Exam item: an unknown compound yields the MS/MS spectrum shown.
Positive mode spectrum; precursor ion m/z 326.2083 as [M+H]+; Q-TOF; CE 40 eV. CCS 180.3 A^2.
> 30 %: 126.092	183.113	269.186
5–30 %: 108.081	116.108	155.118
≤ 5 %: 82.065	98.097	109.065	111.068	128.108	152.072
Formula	C16H27N3O4
Smiles	CC1(C)CN(C(=O)CNC2C(=O)NCC23CCOCC3)CCO1
